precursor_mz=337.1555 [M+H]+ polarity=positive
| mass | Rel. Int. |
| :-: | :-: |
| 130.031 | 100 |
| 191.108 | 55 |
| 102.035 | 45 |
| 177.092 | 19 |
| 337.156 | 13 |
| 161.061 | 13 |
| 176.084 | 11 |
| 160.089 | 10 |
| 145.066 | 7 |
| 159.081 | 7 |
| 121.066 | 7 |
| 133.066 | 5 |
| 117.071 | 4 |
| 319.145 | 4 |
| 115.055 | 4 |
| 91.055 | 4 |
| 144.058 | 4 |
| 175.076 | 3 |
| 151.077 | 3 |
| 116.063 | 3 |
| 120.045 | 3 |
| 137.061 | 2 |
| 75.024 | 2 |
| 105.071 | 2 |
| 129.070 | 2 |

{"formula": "C20H20N2O3", "fragments": "191.108 C12H15O2+; 130.031 C8H4NO+; 102.035 C7H4N+", "smiles": "c1(OC)cc(CC2CN(C(=O)c3ccc(C#N)cc3)C2)cc(OC)c1", "name": "4-{3-[(3,5-dimethoxyphenyl)methyl]azetidine-1-carbonyl}benzonitrile", "instrument": "Bruker timsTOF Pro 2", "collision_energy": "20/40/60 eV combined", "ccs": "179.5"}
